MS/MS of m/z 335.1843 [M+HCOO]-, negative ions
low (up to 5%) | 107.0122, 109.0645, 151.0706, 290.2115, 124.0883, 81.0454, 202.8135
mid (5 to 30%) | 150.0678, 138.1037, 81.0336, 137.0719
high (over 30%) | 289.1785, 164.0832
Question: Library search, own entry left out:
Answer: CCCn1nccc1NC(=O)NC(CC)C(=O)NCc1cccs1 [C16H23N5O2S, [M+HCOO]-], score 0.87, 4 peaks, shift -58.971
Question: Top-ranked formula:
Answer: C14H22N6O
Question: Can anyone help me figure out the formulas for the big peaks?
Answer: 289.1785 C14H21N6O-; 164.0832 C8H10N3O-; 150.0678 C7H8N3O-; 138.1037 C7H12N3-; 137.0719 C7H9N2O-
Question: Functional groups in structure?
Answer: urea, pyrazole
Question: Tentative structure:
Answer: Cn1nc(C)c(NC(=O)Nc2cnn(CC(C)C)c2)c1C
Question: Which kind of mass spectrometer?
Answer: Bruker timsTOF Pro 2
Question: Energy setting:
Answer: stepped 20/40/60 eV
Question: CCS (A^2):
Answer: 191.8
